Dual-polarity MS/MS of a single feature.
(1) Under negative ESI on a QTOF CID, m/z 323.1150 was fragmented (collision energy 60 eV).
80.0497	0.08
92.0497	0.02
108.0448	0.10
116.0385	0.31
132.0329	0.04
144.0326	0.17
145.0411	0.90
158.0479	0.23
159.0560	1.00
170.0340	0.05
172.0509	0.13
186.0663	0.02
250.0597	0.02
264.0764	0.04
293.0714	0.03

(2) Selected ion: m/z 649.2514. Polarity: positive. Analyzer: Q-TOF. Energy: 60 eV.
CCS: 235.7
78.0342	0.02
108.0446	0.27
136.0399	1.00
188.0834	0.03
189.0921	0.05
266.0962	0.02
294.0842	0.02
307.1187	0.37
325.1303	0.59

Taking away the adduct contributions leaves 324.1223 from 323.1150 as [M-H]-; 324.1221 from 649.2514 as [2M+H]+.
Question: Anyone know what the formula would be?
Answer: C17H16N4O3
Question: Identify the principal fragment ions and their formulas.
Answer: from the [2M+H]+ precursor, 325.1303 C17H17N4O3+, 307.1187 C17H15N4O2+, 188.0834 C10H10N3O+, 136.0399 C7H6NO2+, 108.0446 C6H6NO+
Question: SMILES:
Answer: c1cccc2nc(CN(C)C(=O)c3ccn(C)c(=O)c3)[nH]c(=O)c12
Question: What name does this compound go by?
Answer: N,1-dimethyl-2-oxo-N-[(4-oxo-3,4-dihydroquinazolin-2-yl)methyl]-1,2-dihydropyridine-4-carboxamide
